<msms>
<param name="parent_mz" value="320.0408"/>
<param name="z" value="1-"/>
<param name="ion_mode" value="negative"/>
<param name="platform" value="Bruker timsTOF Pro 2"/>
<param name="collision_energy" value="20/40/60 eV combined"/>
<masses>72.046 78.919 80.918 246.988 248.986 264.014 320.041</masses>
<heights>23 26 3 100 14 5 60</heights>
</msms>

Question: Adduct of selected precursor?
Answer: [M-H]-
Question: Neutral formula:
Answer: C14H16BrN3O
Question: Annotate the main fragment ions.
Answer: 264.014 C11H11BrN3-, 246.988 C11H8BrN2-, 78.919 Br-, 72.046 C3H6NO-
Question: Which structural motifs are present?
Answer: amide, benzene ring, imidazole, aryl bromide
Question: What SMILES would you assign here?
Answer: CCC(=O)NC(C)c1nc(-c2ccc(Br)cc2)c[nH]1
